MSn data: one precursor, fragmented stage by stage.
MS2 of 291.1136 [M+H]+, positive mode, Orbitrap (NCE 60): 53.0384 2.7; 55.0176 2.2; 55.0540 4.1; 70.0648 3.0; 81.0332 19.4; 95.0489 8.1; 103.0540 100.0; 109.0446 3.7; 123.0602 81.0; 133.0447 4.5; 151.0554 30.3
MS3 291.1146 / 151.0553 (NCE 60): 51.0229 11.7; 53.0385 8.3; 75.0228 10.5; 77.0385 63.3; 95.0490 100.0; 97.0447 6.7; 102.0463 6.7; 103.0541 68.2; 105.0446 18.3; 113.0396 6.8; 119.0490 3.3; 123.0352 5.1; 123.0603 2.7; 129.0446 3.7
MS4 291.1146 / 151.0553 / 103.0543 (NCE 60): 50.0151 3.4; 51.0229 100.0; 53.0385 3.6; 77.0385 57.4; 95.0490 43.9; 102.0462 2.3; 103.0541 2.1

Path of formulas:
C15H16FN2O3+, minus C6H8N2O2 gives C9H8FO+, minus CHFO gives C8H7+
Formula	C15H15FN2O3
Name	1-(6-fluoro-3,4-dihydro-2H-1-benzopyran-4-yl)-3-[(furan-3-yl)methyl]urea
Smiles	c1(CNC(=O)NC2CCOc3ccc(F)cc32)ccoc1
